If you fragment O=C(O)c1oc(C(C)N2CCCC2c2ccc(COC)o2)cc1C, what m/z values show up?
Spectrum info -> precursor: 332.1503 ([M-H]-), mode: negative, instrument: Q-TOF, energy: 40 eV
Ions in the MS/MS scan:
abundant | 111.045 [C6H7O2-],164.072 [C9H10NO2-],256.135 [C16H18NO2-]
less abundant | 93.034 [C6H5O-],107.050 [C7H7O-],119.049 [C8H7O-],121.029 [C7H5O2-],148.076 [C9H10NO-]
low abundance | 120.045 [C7H6NO-],133.064 [C9H9O-],146.059 [C9H8NO-],238.126
Ion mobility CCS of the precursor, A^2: 190.0
